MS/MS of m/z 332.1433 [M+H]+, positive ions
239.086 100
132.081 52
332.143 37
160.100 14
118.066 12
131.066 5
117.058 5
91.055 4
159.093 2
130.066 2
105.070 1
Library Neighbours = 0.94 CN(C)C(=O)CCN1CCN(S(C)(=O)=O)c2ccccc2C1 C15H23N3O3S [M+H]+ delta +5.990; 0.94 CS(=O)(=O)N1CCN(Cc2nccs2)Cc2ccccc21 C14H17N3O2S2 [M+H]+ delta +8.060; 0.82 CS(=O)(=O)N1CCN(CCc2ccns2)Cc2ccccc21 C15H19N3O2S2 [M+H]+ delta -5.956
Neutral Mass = 331.1354
Formula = C17H21N3O2S
Diagnostic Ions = 91.055 = benzyl/tropylium
Smiles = CS(=O)(=O)N1CCN(CCc2ccccn2)Cc2ccccc21
Instrument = Bruker timsTOF Pro 2
Collision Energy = stepped 20/40/60 eV
Ccs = 171.0
